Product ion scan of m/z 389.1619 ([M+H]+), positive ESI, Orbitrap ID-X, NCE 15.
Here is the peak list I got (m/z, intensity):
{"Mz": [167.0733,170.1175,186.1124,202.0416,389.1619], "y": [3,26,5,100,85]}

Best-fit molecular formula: C21H25ClN2O3. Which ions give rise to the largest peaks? 202.0416 C12H9ClN+; 186.1124 C9H16NO3+; 170.1175 C9H16NO2+. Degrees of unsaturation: 10. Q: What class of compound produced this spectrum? Benzylethers. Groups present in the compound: carboxylic acid, tertiary amine, benzene ring, pyridine, piperidine, aryl chloride. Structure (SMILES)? O=C(O)CCCN1CCC(OC(c2ccc(Cl)cc2)c2ccccn2)CC1. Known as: Bepotastine.
